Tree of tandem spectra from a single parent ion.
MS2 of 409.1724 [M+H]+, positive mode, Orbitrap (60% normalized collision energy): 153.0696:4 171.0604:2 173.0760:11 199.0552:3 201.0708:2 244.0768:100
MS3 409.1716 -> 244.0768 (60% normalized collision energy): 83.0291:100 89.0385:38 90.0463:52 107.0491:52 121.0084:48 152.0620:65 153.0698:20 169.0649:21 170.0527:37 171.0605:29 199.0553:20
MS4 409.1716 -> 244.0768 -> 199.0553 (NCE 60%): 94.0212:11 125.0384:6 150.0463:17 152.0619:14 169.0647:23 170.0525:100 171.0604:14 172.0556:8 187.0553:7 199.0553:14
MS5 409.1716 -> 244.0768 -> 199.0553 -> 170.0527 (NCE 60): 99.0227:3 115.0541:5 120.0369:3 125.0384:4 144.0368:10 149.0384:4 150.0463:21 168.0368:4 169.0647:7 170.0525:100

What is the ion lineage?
C24H23F2N2O2+ -(C10H12FN)-> C14H11FNO2+ -(CH3NO)-> C13H8FO+ -(CHO)-> C12H7F+
Formula: C24H22F2N2O2
Smiles: O=C(N)c1ccc(Oc2ccc(CN3CCCC3c3cccc(F)c3)cc2)c(F)c1
